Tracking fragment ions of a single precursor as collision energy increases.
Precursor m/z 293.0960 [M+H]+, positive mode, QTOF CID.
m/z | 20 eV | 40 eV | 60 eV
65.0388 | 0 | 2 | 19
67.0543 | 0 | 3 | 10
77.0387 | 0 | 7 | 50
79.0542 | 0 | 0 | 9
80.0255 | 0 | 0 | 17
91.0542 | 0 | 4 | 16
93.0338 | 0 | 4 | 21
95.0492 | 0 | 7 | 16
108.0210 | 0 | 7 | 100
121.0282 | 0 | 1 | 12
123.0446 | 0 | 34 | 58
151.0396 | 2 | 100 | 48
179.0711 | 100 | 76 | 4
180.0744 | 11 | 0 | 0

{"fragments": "179.0711 C10H11O3+, 151.0396 C8H7O3+, 123.0446 C7H7O2+, 121.0282 C7H5O2+, 95.0492 C6H7O+, 93.0338 C6H5O+, 91.0542 C7H7+, 77.0387 C6H5+", "formula": "C14H16N2O3S", "smiles": "c1cc(C(=O)Nc2nc(C)cs2)cc(OCC)c1OC", "name": "3-ethoxy-4-methoxy-N-(4-methyl-1,3-thiazol-2-yl)benzamide"}
